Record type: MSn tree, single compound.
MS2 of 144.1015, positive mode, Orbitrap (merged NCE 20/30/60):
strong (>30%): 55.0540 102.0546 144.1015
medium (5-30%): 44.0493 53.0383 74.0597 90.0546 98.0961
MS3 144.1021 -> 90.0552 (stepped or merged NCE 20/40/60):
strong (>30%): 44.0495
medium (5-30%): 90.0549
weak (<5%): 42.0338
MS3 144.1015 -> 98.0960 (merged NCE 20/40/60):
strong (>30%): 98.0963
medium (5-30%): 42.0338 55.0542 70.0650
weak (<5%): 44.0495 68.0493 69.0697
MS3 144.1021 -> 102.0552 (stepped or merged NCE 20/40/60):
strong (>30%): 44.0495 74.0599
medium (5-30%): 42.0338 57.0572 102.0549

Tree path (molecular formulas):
C7H14NO2+ -(C4H6)-> C3H8NO2+
C7H14NO2+ -(CH2O2)-> C6H12N+
C7H14NO2+ -(C3H6)-> C4H8NO2+
ADDUCT: [M+H]+
FORMULA: C7H13NO2
SMILES: CN(CC(=O)O)C1CCC1
NAME: 2-[cyclobutyl(methyl)amino]acetic acid
